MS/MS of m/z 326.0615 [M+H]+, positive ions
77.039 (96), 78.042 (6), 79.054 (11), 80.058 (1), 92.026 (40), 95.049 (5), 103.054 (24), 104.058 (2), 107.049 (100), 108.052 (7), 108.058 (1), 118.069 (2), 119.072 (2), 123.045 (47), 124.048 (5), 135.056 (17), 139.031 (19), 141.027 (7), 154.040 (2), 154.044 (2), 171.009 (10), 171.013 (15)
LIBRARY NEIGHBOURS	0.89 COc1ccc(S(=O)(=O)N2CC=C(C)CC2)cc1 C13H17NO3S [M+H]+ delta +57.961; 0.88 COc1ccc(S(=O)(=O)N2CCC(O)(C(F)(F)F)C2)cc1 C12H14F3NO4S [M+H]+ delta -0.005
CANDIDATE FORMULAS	C15H16ClNO3S (+0.9 ppm), C13H7N7O4 (-5.3 ppm), C9H18ClF2NO5S (-6.2 ppm), C9H5F6N7 (+9.7 ppm); 84 CHNOPSFCl formulas within 10 ppm
FORMULA	C15H16ClNO3S
FRAGMENTS	171.013 C7H7O3S+; 139.031 C8H8Cl+; 107.049 C7H7O+; 103.054 C8H7+; 95.049 C6H7O+; 79.054 C6H7+; 77.039 C6H5+
DIAGNOSTIC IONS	77.039 = phenyl
NAME	N-[2-(3-chlorophenyl)ethyl]-4-methoxybenzene-1-sulfonamide
SMILES	COc1ccc(S(=O)(=O)NCCc2cccc(Cl)c2)cc1
INSTRUMENT	Bruker timsTOF Pro 2
COLLISION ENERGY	40 eV
CCS	166.6
